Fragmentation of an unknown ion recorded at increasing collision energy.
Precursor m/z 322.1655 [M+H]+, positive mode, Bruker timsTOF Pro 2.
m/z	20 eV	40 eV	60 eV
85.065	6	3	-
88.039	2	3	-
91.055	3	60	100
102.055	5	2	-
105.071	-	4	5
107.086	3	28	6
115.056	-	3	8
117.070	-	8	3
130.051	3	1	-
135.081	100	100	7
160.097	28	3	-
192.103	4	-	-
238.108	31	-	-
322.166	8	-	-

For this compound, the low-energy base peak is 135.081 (C9H11O+) and the high-energy base peak is 91.055 (C7H7+).
Formula	C17H23NO5
Smiles	Cc1cccc(OC(C)C(=O)N(CC(=O)O)C2CCOCC2)c1
